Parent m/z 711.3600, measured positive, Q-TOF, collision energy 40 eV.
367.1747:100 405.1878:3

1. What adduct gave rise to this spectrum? [2M+Na]+
2. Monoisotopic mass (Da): 344.1848
3. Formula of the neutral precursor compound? C18H24N4O3
4. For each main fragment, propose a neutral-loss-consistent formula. 367.1747 C18H24N4NaO3+
